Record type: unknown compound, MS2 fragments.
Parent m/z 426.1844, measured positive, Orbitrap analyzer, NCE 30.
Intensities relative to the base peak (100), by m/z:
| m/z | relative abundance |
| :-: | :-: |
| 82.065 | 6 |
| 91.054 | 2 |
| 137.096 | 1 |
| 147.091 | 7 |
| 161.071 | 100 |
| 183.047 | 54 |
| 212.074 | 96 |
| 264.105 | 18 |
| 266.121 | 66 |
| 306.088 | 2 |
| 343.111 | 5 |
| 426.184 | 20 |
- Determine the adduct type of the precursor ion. [M+H]+
- Formula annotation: C23H27N3O3S
- Assigned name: 8-METHYL-3-[1-(4-PROPYLBENZENESULFONYL)PIPERIDIN-4-YL]-3,4-DIHYDROQUINAZOLIN-4-ONE
- Which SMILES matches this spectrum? CCCc1ccc(S(=O)(=O)N2CCC(n3cnc4c(C)cccc4c3=O)CC2)cc1
